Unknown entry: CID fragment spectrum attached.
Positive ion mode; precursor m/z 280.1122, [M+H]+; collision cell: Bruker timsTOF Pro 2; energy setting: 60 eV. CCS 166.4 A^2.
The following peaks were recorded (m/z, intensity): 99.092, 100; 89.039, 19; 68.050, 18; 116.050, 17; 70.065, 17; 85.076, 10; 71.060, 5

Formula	C13H17N3O2S
Groups	secondary amine; nitrile; sulfonamide; benzene ring
Smiles	Cc1cc(C#N)ccc1S(=O)(=O)N1CCCNCC1
